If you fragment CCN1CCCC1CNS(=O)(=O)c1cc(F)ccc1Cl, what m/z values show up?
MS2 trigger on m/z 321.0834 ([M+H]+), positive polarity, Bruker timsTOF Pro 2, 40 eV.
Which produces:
112.113:100.0; 84.081:52.7; 98.097:22.7; 110.097:6.1; 82.066:4.2; 321.084:4.1; 192.953:3.0; 128.991:2.8
CCS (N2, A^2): 165.8
